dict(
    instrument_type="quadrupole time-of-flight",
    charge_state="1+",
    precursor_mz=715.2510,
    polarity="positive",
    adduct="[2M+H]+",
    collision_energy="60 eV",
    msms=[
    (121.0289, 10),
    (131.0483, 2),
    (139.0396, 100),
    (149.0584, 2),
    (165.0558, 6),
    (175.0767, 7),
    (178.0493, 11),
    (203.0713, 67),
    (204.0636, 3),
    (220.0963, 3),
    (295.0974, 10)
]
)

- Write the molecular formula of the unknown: C19H19NO6
- Elucidated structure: Cc1oc(CNC(=O)C2CC2c2ccc3c(c2)OCCO3)cc1C(=O)O
- Name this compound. 5-({[2-(2,3-dihydro-1,4-benzodioxin-6-yl)cyclopropyl]formamido}methyl)-2-methylfuran-3-carboxylic acid
